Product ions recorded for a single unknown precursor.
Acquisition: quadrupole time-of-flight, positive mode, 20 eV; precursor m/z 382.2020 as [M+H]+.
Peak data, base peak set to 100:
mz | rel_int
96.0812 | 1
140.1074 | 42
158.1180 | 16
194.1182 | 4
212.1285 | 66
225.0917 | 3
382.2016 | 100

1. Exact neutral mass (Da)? 381.1940
2. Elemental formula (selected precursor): C23H28NO4+
3. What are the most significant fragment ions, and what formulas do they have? 212.1285 C11H18NO3+, 194.1182 C11H16NO2+, 158.1180 C8H16NO2+, 140.1074 C8H14NO+
4. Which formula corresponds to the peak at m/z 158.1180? C8H16NO2+
5. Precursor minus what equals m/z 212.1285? C12H10O
6. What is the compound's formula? C23H27NO4
7. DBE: 11
8. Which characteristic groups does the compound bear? carboxylic acid, amide, benzene ring, piperidine
9. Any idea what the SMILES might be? C(=O)(O)CCC1CCCN(C(=O)CCOc2ccccc2-c2ccccc2)C1
